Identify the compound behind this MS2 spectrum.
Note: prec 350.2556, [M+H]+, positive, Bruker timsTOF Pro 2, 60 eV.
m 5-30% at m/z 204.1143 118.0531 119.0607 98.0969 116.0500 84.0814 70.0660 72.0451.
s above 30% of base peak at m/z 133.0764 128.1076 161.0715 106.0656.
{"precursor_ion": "C18H32N5O2+", "fragments": "204.1143 C11H14N3O+, 161.0715 C9H9N2O+, 133.0764 C8H9N2+, 128.1076 C7H14NO+, 106.0656 C7H8N+", "formula": "C18H31N5O2", "rdbe": "6", "smiles": "CC1CN(CCN2CCCC(c3n[nH]cc3C(=O)N(C)C)C2)CCO1"}
